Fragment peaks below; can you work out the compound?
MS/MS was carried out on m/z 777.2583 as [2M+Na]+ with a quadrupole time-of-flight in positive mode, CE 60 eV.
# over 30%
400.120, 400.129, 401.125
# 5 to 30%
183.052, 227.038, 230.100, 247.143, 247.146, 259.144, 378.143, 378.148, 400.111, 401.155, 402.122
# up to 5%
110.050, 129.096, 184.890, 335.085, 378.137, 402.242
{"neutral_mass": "377.1351", "precursor_ion": "C38H36F6N6NaO4+", "formula": "C19H18F3N3O2", "smiles": "Cc1[nH]c(=O)c(C#N)c(C)c1CCC(=O)N(CC(F)F)c1ccccc1F"}
